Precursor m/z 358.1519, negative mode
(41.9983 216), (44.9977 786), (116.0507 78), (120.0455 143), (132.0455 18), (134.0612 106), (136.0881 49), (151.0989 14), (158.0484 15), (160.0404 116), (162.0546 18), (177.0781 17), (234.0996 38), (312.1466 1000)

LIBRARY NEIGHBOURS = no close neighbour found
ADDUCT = [M+HCOO]-
CANDIDATE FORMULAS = C16H19N5O2 (-0.6 ppm), C11H19F4N5O (+3.6 ppm), C10H25Cl2N7 (-3.7 ppm), C15H23NO6 (+3.7 ppm), C13H25F2NO3S (+4.4 ppm); 13 CHNOPSFCl formulas within 5 ppm
FORMULA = C16H19N5O2
PRECURSOR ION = C17H20N5O4-
FRAGMENTS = 312.1466 C16H18N5O2-; 160.0404 C9H6NO2-; 134.0612 C8H8NO-; 120.0455 C7H6NO-; 41.9983 CNO-
SMILES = CN(C)c1ccnc(CNC(=O)CNC(=O)c2ccccc2)n1
INSTRUMENT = Orbitrap ID-X, MSn scans merged into one pseudo-MS2
COLLISION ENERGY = merged NCE 15/20/40/60
